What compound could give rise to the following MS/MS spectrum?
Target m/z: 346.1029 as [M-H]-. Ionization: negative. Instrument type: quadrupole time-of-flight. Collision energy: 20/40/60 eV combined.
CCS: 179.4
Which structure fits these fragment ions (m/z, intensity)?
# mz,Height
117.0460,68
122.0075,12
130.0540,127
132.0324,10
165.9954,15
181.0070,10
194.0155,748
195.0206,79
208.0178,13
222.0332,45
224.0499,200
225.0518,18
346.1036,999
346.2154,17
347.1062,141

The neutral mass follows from [M-H]- as 346.1029 + 1.0073 = 347.1102 Da.
Mass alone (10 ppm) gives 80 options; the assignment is C17H18FN3O2S, error -0.6 ppm, RDBE 10.
Assign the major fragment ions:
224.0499 C9H10N3O2S-, loss of C8H7F
222.0332 C9H8N3O2S-, loss of C8H9F
194.0155 C8H6N2O2S-, loss of C9H11FN
130.0540 C8H6N2-, loss of C9H11FNO2S
117.0460 C7H5N2-, loss of C10H12FNO2S
Assign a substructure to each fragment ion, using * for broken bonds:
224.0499 *N(C)CC1=Nc2ccccc2S(=O)(=O)N1
222.0332 *N(C)CC1=Nc2ccccc2S(=O)(=O)N1
194.0155 *CC1=Nc2ccccc2S(=O)(=O)N1
Name: 3-({[2-(4-fluorophenyl)ethyl](methyl)amino}methyl)-2H-1lambda6,2,4-benzothiadiazine-1,1-dione; Formula: C17H18FN3O2S; SMILES: CN(CCc1ccc(F)cc1)CC1=Nc2ccccc2S(=O)(=O)N1
